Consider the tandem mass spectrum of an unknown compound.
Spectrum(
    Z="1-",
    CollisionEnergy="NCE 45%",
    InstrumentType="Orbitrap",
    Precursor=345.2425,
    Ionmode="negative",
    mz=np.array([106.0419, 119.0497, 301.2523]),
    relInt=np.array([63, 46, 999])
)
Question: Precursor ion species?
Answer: [M-H]-
Question: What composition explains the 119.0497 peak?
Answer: C8H7O-
Question: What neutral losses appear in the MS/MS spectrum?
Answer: CO2 (carbon dioxide) to 301.2523
Question: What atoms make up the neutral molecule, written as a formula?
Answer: C22H34O3
Question: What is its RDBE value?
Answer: 6
Question: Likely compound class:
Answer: Benzoic acids and derivatives
Question: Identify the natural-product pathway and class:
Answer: Polyketides > Aromatic polyketides
Question: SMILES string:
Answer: C(CCCCC=CCCCCCC)CCc1cccc(O)c1C(=O)O
Question: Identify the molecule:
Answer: Ginkgolic acid
Question: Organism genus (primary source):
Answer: Ginkgo
